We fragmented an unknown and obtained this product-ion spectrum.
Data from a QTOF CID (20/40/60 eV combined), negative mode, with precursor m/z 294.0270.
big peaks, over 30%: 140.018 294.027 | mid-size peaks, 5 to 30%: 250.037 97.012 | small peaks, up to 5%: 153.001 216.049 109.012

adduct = [M-H]-
neutral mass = 295.0337
fragments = 250.037 C12H12NOS2-; 153.001 C7H5O2S-; 140.018 C6H6NOS-; 97.012 C5H5S-
neutral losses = CO2 (carbon dioxide) to 250.037
formula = C13H13NO3S2
rdbe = 8
groups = carboxylic acid; amide; thiophene
smiles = Cc1cscc1C(=O)NC(CC(=O)O)c1cccs1
